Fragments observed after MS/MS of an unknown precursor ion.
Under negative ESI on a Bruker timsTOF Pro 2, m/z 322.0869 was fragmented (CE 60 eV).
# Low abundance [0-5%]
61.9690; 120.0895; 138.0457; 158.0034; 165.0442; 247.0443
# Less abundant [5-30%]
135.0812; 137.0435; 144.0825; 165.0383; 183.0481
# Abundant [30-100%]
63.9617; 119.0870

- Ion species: [M-H]-
- Identify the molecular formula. C14H17N3O4S
- Functional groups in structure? carboxylic acid; aniline nitrogen; sulfonamide; benzene ring; pyrazole
- Putative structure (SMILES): Cc1cc(C)c(S(=O)(=O)Nc2cnn(C)c2C(=O)O)c(C)c1
